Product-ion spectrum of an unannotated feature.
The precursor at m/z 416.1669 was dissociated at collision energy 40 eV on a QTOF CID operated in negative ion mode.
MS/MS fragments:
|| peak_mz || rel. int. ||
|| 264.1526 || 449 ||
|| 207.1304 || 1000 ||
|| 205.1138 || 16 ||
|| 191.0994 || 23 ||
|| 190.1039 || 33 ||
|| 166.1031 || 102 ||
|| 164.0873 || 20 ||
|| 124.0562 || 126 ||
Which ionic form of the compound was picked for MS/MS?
[M+HCOO]-
Molecular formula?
C17H26FN3O3S
Please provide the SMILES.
C1(NC(=O)N(C)CCS(C)(=O)=O)CCCN(c2ccc(F)cc2C)C1
Which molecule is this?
1-[1-(4-fluoro-2-methylphenyl)piperidin-3-yl]-3-(2-methanesulfonylethyl)-3-methylurea
